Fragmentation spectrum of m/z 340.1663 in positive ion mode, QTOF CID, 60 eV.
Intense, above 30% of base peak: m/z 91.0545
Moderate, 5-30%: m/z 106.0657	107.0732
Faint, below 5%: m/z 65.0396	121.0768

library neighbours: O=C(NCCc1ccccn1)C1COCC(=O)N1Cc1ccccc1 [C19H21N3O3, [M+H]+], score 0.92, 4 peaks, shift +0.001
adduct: [M+H]+
neutral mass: 339.1583
formula: C19H21N3O3
precursor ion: C19H22N3O3+
fragments: 107.0732 C7H9N+, 106.0657 C7H8N+, 91.0545 C7H7+
smiles: C(=O)(NCc1ccc(C)nc1)C1COCC(=O)N1Cc1ccccc1
